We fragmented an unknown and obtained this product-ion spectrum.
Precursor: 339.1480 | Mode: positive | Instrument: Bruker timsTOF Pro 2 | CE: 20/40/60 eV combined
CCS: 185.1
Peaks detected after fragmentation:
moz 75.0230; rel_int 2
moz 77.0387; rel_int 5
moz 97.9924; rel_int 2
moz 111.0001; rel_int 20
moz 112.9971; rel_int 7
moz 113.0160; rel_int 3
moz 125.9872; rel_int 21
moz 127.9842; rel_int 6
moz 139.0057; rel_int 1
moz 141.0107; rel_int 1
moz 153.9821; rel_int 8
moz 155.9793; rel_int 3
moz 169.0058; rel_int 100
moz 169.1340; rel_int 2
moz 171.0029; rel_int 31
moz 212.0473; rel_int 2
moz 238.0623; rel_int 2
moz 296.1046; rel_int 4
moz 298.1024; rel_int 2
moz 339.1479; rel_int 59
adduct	[M+H]+
formula	C17H23ClN2O3
name	1-(5-chloro-2-methoxybenzoyl)-4-[(oxolan-2-yl)methyl]piperazine
smiles	COc1ccc(Cl)cc1C(=O)N1CCN(CC2CCCO2)CC1
